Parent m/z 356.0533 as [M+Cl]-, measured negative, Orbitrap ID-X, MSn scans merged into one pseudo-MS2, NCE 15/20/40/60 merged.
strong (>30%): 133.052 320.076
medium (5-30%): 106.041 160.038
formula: C14H10F3N5O
smiles: O=C(Nc1cccc(C(F)(F)F)c1)Nc1cccn2ncnc12
name: 3-{[1,2,4]TRIAZOLO[1,5-A]PYRIDIN-8-YL}-1-[3-(TRIFLUOROMETHYL)PHENYL]UREA
